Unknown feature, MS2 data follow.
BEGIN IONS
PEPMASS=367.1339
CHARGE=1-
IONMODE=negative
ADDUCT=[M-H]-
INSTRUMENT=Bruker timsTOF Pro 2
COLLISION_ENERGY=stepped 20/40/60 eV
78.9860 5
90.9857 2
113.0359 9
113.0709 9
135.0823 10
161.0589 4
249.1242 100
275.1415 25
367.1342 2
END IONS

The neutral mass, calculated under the [M-H]- assumption, is 367.1339 + 1.0073 = 368.1412 Da.
Elemental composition C17H24N2O5S (+1.6 ppm, RDBE 7), picked from 99 formulas within 10 ppm.
Fragment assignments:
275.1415 C15H19N2O3-, loss of C2H4O2S
249.1242 C13H17N2O3-, loss of C4H6O2S
135.0823 C9H11O-, loss of C8H12N2O4S
113.0709 C5H9N2O-, loss of C12H14O4S
113.0359 C4H5N2O2-, loss of C13H18O3S
78.9860 CH3O2S-, loss of C16H20N2O3
Fragmentation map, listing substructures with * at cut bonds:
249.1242 *N(*)C(=O)C(C)NC(=O)Cc1ccc(C)c(OC)c1
135.0823 *Cc1ccc(C)c(OC)c1
Output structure COc1cc(CC(=O)NC(C)C(=O)N2CCS(=O)(=O)CC2)ccc1C, formula C17H24N2O5S.
